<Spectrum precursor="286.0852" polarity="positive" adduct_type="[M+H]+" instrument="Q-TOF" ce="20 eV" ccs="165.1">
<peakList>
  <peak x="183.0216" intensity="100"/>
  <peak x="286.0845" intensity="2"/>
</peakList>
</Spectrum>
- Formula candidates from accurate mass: C11H21ClFNS2 (-3.1 ppm), C13H16ClNO4 (+4.0 ppm), C7H8F5N7 (+6.3 ppm); 36 CHNOPSFCl formulas within 10 ppm
- MolecularFormula: C13H16ClNO4
- Proposed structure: CN(CCC(=O)O)Cc1cc(Cl)c2c(c1)OCCO2
- Can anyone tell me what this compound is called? 3-{[(8-chloro-2,3-dihydro-1,4-benzodioxin-6-yl)methyl](methyl)amino}propanoic acid
